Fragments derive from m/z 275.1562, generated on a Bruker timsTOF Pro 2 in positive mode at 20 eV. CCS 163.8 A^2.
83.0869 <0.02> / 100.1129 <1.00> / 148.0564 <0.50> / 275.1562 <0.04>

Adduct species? [M+H]+. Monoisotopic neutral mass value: 274.1481. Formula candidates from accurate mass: C16H19FN2O (+2.9 ppm), C10H21F3N2O3 (-5.5 ppm), C9H16F2N8 (+8.5 ppm); 16 CHNOPSFCl formulas within 10 ppm. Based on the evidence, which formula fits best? C16H19FN2O. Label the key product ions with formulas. 148.0564 C9H7FN+; 100.1129 C6H14N+. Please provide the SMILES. CC(C)C1(NC(=O)Cc2c[nH]c3cc(F)ccc23)CC1.
